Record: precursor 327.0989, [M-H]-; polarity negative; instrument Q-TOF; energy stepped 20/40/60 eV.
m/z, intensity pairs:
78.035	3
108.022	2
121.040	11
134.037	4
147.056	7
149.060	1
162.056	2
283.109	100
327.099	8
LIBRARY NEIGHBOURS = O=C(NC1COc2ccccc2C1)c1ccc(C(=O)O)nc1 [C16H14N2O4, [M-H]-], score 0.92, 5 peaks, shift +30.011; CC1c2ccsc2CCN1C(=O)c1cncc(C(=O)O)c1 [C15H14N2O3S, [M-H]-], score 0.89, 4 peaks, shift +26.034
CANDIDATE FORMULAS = C13H12F4N6 (+0.7 ppm), C17H16N2O5 (+0.8 ppm), C18H20N2S2 (-1.9 ppm), C15H15F3N2O3 (+8.2 ppm), C9H17FN4O8 (+9.6 ppm); 69 CHNOPSFCl formulas within 10 ppm
FORMULA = C17H16N2O5
FRAGMENTS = 283.109 C16H15N2O3-, 147.056 C8H7N2O-, 134.037 C8H6O2-, 121.040 C6H5N2O-
SMILES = COc1cccc2c1OCC(NC(=O)c1ccc(C(=O)O)nc1)C2
